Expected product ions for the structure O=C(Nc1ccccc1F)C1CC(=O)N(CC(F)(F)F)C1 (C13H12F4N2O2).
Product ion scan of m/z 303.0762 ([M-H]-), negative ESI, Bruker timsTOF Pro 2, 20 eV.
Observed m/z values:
303.076 100 C13H11F4N2O2-
118.030 40 C7H4NO-
283.070 36 C13H10F3N2O2-
192.047 28 C10H7FNO2-
243.057 16 C13H8FN2O2-
180.028 14 C6H5F3NO2-
263.064 11 C13H9F2N2O2-
CCS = 163.9
